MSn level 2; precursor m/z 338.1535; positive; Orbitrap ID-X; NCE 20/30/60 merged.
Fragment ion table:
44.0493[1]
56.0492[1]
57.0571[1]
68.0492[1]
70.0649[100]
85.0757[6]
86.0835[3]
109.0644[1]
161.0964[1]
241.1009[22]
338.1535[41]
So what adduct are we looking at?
[M+H]+
Formula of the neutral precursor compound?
C16H23N3O3S
Compound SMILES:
Cc1ccc(S(=O)(=O)N2CCN(C(=O)C3CCCN3)CC2)cc1
